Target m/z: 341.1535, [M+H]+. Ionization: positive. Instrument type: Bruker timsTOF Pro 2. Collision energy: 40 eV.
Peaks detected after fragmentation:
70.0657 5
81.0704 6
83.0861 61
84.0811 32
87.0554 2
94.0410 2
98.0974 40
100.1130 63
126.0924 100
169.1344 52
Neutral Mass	340.1457
Precursor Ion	C16H25N2O4S+
Formula	C16H24N2O4S
Smiles	CC1CCCN(C(=O)NCCOc2ccc(S(C)(=O)=O)cc2)C1
Name	N-[2-(4-methanesulfonylphenoxy)ethyl]-3-methylpiperidine-1-carboxamide
